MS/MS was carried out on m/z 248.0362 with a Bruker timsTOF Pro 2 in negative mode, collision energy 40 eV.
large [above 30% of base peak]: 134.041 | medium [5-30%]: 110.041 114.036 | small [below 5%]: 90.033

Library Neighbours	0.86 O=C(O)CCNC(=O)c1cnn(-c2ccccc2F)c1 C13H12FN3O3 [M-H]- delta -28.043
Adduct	[M-H]-
Neutral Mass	249.0437
Formula	C12H8FNO4
Precursor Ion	C12H7FNO4-
Fragments	110.041 C6H5FN-
Smiles	O=C(O)c1coc(C(=O)Nc2cccc(F)c2)c1
